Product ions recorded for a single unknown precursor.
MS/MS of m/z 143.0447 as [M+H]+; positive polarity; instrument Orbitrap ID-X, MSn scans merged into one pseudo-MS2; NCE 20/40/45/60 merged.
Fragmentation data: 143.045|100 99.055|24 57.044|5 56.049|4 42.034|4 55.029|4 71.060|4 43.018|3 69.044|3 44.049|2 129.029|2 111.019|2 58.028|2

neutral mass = 142.0378
precursor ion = C5H7N2O3+
fragments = 99.055 C4H7N2O+, 71.060 C3H7N2+, 57.044 C2H5N2+, 55.029 C2H3N2+
formula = C5H6N2O3
groups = carboxylic acid; imidazole
name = 3-Methyl-2-oxo-2,3-dihydro-1H-imidazole-4-carboxylic acid
smiles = Cn1c(C(=O)O)c[nH]c1=O
